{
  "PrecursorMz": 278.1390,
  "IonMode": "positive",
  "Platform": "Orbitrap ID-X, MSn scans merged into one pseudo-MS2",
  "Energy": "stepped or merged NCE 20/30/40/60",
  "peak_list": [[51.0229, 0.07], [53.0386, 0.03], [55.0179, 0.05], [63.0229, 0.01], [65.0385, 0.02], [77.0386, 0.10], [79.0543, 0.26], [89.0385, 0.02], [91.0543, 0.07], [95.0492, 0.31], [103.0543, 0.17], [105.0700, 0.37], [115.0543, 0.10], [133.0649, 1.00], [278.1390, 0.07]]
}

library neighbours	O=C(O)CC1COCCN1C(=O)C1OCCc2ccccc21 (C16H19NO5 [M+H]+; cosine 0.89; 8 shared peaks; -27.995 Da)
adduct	[M+H]+
neutral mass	277.1314
candidate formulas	C15H19NO4 (+1.1 ppm), C8H19N7O2S (-1.3 ppm), C13H21F2NOS (+1.9 ppm), C12H20FNO5 (-3.0 ppm), C10H20ClN5O2 (+4.2 ppm); 8 CHNOPSFCl formulas within 5 ppm
formula	C15H19NO4
smiles	CCc1ccccc1C(=O)N1CCC(OC)(C(=O)O)C1
name	1-(2-ethylbenzoyl)-3-methoxypyrrolidine-3-carboxylic acid
